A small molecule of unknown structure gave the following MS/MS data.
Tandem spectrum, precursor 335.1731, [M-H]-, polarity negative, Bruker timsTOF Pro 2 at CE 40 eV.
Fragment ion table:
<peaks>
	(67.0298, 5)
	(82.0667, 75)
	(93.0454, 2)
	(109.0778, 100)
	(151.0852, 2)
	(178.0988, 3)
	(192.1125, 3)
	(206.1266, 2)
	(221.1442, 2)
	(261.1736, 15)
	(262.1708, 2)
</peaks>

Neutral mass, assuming [M-H]-: 335.1731 + 1.0073 = 336.1804 Da.
We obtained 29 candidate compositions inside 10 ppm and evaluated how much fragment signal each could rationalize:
C16H24N4O4 +1.8 ppm, 100%
C14H29N2O5P -3.1 ppm, 100%
C10H25N8O3P +4.9 ppm, 100%
Coverage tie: C16H24N4O4 and C14H29N2O5P. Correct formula C16H24N4O4, mass error +1.8 ppm, RDBE 7.
Can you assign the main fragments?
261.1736 C14H21N4O-, loss of C2H2O3
178.0988 C9H12N3O-, loss of C7H11NO3
109.0778 C6H9N2-, loss of C10H14N2O4
82.0667 C5H8N-, loss of C11H15N3O4
67.0298 C3H3N2-, loss of C13H20N2O4
Q: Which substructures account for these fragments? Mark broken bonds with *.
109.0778 *c1ccn(C(C)C)n1
67.0298 *c1ccn(*)n1
Match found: C16H24N4O4 / C1COCC1(C(=O)O)N1CCN(C(=O)c2ccn(C(C)C)n2)CC1
